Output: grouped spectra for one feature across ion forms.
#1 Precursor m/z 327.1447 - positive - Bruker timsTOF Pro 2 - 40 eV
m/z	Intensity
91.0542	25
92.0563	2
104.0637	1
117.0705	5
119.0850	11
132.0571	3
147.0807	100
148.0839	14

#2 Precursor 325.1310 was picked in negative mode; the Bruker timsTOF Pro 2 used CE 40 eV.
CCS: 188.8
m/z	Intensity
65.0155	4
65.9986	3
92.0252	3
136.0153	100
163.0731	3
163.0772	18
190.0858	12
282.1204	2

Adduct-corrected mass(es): 326.1374 from 327.1447 as [M+H]+; 326.1383 from 325.1310 as [M-H]-.
Chemical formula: C17H18N4O3
Fragment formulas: from the [M-H]- precursor, 136.0153 C5H2N3O2-, 92.0252 C4H2N3-, 65.0155 C3HN2-
Structure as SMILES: CC(C)c1ccc(C(=O)NCCn2cc(C#N)c(=O)[nH]c2=O)cc1
